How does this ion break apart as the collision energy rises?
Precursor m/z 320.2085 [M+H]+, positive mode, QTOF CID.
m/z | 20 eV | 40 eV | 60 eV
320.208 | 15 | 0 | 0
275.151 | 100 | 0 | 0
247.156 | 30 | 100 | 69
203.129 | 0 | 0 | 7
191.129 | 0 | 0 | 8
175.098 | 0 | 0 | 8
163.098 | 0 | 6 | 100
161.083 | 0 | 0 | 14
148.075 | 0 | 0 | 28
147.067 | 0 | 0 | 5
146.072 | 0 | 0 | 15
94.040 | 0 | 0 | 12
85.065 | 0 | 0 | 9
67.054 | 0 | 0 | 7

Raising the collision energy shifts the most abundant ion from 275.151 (C14H19N4O2+) to 163.098 (C8H11N4+).
Based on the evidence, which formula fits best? C16H25N5O2
In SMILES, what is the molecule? CN(C)C(=O)C1CCCN1c1nccc(NC2CCCOC2)n1
Common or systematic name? N,N-dimethyl-1-{4-[(oxan-3-yl)amino]pyrimidin-2-yl}pyrrolidine-2-carboxamide
